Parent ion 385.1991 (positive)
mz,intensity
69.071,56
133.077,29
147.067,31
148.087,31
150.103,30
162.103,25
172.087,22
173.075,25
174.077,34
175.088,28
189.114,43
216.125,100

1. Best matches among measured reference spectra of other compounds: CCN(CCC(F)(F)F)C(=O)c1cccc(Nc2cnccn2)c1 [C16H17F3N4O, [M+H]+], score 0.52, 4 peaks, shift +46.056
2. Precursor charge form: [M+H]+
3. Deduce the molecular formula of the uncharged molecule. C19H24N6O3
4. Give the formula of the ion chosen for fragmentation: C19H25N6O3+
5. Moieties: carboxylic acid, amide, piperidine, pyrazole
6. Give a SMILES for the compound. C1CCC(c2n[nH]cc2NC(=O)C2CCCC2)CN1c1cnc(C(=O)O)cn1
7. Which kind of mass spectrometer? Bruker timsTOF Pro 2
8. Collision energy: 60 eV
9. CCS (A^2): 192.3
